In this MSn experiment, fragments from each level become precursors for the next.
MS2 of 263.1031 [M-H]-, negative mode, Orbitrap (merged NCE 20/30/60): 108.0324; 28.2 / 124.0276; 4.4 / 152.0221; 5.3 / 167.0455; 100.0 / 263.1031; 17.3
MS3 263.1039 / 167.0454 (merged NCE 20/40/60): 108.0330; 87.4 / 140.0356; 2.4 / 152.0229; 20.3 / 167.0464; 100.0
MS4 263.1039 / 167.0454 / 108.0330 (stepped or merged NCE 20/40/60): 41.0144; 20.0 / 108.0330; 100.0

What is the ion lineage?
C13H15N2O4-, minus C6H8O gives C7H7N2O3-, minus C2H3O2 gives C5H4N2O-
Formula: C13H16N2O4
Smiles: C(=O)(OC)c1cnc(NC(=O)C(C)C2CC2)c(O)c1
